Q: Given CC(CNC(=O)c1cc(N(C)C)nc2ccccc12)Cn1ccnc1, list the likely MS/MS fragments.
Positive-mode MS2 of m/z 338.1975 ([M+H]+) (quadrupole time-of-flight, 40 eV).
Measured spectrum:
199.087:100[C12H11N2O+] 171.092:86[C11H11N2+] 144.081:16 130.065:14[C9H8N+] 270.161:13[C16H20N3O+] 228.114:8[C13H14N3O+] 170.086:5[C11H10N2+] 170.061:5[C11H8NO+] 186.080:4 173.108:3[C11H13N2+] 156.070:3[C10H8N2+] 142.065:3[C10H8N+]
Collision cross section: 180.6
